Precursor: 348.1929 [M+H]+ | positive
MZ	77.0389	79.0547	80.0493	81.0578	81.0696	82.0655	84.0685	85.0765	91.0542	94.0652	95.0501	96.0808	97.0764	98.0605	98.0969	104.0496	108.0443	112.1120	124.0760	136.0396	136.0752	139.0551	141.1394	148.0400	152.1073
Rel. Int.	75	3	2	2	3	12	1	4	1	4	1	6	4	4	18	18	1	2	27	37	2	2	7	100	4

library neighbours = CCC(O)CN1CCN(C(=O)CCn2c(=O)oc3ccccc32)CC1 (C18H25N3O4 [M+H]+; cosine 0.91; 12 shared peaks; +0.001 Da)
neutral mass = 347.1845
candidate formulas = C18H25N3O4 (+3.2 ppm), C14H29F3NO3P (+5.5 ppm), C12H26N7O3P (+6.2 ppm), C19H26FN3S (+7.1 ppm); 34 CHNOPSFCl formulas within 10 ppm
formula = C18H25N3O4
fragments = 148.0400 C8H6NO2+; 136.0396 C7H6NO2+; 124.0760 C7H10NO+; 104.0496 C7H6N+; 77.0389 C6H5+
diagnostic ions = 77.0389 = phenyl
smiles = C(=O)(CCn1c(=O)oc2ccccc21)N1CCN(CC(C)(C)O)CC1
instrument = Bruker timsTOF Pro 2
collision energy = 60 eV
ccs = 178.6
